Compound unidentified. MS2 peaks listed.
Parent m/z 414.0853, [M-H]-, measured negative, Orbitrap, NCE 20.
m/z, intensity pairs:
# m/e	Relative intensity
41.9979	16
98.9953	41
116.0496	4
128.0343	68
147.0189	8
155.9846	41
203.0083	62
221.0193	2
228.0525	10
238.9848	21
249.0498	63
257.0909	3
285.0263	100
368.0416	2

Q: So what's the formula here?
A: C20H18ClN3O5
Q: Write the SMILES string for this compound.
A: C(C)OC(=O)C(Cc1c[nH]c2ccccc12)NC(=O)c1ccc([N+](=O)[O-])cc1Cl
